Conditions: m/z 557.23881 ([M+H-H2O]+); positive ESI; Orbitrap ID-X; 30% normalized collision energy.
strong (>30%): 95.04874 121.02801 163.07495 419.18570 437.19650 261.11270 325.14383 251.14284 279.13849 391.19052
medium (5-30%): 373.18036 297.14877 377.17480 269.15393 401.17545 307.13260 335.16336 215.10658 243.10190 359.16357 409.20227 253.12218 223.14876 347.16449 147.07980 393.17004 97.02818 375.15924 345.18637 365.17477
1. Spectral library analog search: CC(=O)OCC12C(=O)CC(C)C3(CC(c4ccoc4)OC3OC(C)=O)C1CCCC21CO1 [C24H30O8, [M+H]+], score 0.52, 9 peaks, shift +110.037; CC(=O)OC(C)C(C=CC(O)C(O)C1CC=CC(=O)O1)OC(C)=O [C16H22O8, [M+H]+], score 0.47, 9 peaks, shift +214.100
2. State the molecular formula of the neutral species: C30H38O11
3. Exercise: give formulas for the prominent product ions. 163.07495 C10H11O2+, 121.02801 C7H5O2+, 95.04874 C6H7O+
4. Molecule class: Lipids and lipid-like molecules / Prenol lipids
5. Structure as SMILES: CC(=O)OC1CC(O)C23COC(O)C1(C)C2CC(O)C1(C)C2C(=O)CC(c4ccoc4)C2(C)C(OC(C)=O)C(=O)C13
6. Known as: Isochuanliansu
7. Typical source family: Meliaceae
